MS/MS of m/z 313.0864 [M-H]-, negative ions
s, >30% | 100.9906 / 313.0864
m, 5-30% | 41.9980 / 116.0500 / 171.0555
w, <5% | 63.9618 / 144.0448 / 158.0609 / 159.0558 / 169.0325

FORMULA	C16H15ClN4O
DIAGNOSTIC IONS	41.9980 = cyanate
SMILES	O=C(c1cc2ccccc2[nH]1)N1CC(Cn2cc(Cl)cn2)C1
INSTRUMENT	Orbitrap ID-X
COLLISION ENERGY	merged NCE 20/45/60
